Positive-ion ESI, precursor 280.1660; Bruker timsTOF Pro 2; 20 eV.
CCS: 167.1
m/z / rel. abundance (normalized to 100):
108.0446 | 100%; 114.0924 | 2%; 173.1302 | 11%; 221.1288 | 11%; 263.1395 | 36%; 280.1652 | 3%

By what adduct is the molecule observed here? [M+H]+
Q: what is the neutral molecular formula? C14H21N3O3
In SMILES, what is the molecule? Cc1[nH]ccc1C(=O)NC(CC(N)=O)C1CCOCC1
